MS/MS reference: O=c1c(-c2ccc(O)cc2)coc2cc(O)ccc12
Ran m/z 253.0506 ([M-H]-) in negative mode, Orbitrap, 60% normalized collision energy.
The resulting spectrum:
dominant: 91.018 [C6H3O-]; 132.021 [C8H4O2-]; 133.029 [C8H5O2-]; 180.057; 208.052 [C14H8O2-]; 223.039; 224.047; 253.049 [C15H9O4-]
intermediate: 41.003; 135.008; 169.065; 195.044; 196.052; 197.060; 209.060 [C14H9O2-]; 225.055 [C14H9O3-]
